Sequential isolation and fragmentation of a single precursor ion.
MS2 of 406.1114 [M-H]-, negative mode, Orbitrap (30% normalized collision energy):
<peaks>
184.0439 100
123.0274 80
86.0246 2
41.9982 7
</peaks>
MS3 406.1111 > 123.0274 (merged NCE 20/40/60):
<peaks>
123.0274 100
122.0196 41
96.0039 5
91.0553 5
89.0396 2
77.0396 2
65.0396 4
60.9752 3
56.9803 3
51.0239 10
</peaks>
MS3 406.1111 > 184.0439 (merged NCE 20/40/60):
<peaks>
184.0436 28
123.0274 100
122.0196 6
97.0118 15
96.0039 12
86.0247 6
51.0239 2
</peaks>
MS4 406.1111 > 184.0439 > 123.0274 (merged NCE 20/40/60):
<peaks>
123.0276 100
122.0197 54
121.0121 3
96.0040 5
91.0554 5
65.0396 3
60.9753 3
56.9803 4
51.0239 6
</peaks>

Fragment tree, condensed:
C23H20NO4S- -(C16H13NO4)-> C7H7S-
C23H20NO4S- -(C15H10O2)-> C8H10NO2S- -(CH3NO2)-> C7H7S-
Provide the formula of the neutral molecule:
C23H21NO4S
What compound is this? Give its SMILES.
O=C(O)CC(Cc1cccs1)NC(=O)OCC1c2ccccc2-c2ccccc21
